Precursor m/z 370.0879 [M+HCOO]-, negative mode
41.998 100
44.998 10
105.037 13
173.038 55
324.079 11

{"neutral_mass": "325.0896", "candidate_formulas": "C14H16FN3O3S (+0.2 ppm), C17H12F5N (+2.2 ppm), C15H9F2N7 (+2.9 ppm), C11H17F2N3O4S (-3.3 ppm), C12H21FNO4PS (-4.9 ppm); 34 CHNOPSFCl formulas within 5 ppm", "formula": "C14H16FN3O3S", "fragments": "41.998 CNO-", "diagnostic_ions": "41.998 = cyanate", "smiles": "CCOCCSc1nnc(CNC(=O)c2ccc(F)cc2)o1", "instrument": "Orbitrap ID-X", "collision_energy": "NCE 20"}
